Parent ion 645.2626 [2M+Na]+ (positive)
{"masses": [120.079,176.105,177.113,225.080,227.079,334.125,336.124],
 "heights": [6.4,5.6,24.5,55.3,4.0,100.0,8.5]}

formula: C16H22FNO2S
smiles: C1CCCCC1NC(=O)C(C)S(=O)Cc1cccc(F)c1
instrument: Bruker timsTOF Pro 2
collision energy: stepped 20/40/60 eV
ccs: 256.6
